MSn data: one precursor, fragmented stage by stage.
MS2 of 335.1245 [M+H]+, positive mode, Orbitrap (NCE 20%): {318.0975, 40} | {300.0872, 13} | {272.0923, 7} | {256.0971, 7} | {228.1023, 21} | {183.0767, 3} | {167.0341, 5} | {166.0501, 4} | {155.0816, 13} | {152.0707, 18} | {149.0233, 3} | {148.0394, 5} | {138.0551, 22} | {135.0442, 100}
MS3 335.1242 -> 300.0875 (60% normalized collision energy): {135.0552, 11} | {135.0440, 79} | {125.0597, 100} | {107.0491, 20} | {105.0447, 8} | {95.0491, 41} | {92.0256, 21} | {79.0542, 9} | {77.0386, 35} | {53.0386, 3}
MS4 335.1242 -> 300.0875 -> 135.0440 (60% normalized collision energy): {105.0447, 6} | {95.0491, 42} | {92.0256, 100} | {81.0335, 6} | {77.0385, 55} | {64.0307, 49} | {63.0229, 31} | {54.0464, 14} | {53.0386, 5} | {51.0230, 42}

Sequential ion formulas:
C16H19N2O6+ -(H5NO)-> C16H14NO5+ -(C8H7NO3)-> C8H7O2+
Formula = C16H18N2O6
Smiles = COc1cccc(C(=O)NC2CC(N)(C(=O)O)C3C(C(=O)O)C23)c1
Name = (1S,2S,4S,5R,6S)-2-amino-4-((3-methoxybenzene-1-carbonyl)amino)bicyclo(3.1.0)hexane-2,6-dicarboxylic acid
